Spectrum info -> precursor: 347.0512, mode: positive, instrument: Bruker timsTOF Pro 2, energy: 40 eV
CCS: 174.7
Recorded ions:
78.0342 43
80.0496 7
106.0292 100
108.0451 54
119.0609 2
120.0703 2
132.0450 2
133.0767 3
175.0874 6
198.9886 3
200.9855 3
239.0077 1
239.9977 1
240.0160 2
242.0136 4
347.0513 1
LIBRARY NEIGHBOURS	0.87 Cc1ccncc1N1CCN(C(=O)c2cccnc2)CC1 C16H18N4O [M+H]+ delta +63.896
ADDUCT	[M+H]+
FORMULA	C15H15BrN4O
RDBE	10
SMILES	O=C(c1cccnc1)N1CCN(c2cncc(Br)c2)CC1
